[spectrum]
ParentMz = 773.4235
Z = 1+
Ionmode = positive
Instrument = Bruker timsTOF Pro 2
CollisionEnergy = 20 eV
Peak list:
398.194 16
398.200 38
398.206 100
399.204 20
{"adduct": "[2M+Na]+", "formula": "C20H29N3O4", "rdbe": "8"}
